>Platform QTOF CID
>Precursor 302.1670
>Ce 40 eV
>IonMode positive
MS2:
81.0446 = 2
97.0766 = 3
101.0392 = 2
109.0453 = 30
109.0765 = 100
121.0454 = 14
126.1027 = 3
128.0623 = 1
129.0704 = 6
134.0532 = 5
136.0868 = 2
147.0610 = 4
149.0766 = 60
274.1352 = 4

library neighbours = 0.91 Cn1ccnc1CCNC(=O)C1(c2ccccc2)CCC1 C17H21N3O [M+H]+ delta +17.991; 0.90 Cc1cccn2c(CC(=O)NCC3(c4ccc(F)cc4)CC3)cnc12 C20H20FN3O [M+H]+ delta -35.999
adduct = [M+H]+
candidate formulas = C17H20FN3O (+2.3 ppm), C9H24FN5O3S (+4.4 ppm), C9H19N9O3 (-4.5 ppm), C13H26ClF2NO2 (-7.6 ppm); 20 CHNOPSFCl formulas within 10 ppm
formula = C17H20FN3O
precursor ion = C17H21FN3O+
groups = amide; benzene ring; imidazole; aryl fluoride
name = 1-(3-fluorophenyl)-N-[2-(1-methyl-1H-imidazol-2-yl)ethyl]cyclobutane-1-carboxamide
smiles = Cn1ccnc1CCNC(=O)C1(c2cccc(F)c2)CCC1
